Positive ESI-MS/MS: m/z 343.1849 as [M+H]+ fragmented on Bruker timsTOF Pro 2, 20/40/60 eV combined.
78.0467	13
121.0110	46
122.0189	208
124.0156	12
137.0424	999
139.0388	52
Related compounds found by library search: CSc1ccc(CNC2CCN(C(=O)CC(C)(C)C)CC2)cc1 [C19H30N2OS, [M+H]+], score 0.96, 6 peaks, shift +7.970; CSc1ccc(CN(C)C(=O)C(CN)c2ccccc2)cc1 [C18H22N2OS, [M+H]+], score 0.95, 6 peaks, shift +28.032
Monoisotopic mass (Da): 342.1766
Formulas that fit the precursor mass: C20H26N2OS (+3.0 ppm), C17H30N2OS2 (-6.8 ppm), C14H31ClN2O3S (+9.4 ppm); 46 CHNOPSFCl formulas within 10 ppm
Q: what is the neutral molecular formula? C20H26N2OS
MS2 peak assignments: 137.0424 C8H9S+; 122.0189 C7H6S+; 121.0110 C7H5S+
What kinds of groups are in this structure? amide; tertiary amine; thioether; benzene ring
Assigned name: 2-[methyl({[4-(methylsulfanyl)phenyl]methyl})amino]-N-[(4-methylphenyl)methyl]propanamide
In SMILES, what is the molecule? CSc1ccc(CN(C)C(C)C(=O)NCc2ccc(C)cc2)cc1
